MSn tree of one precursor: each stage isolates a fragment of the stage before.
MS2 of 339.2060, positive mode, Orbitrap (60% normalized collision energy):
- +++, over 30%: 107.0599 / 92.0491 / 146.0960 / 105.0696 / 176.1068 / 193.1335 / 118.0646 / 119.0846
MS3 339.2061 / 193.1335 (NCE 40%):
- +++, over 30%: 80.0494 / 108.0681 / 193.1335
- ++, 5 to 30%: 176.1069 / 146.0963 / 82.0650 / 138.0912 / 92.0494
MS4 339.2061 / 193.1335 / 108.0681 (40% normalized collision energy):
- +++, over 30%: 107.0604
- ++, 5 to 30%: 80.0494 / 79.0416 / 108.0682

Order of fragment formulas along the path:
C21H27N2O2+, minus C10H10O gives C11H17N2O+, minus C5H9O gives C6H8N2+
{"adduct": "[M+H]+", "formula": "C21H26N2O2", "smiles": "Cc1ccccc1CCC(=O)NC(c1cccnc1)C1CCOCC1"}
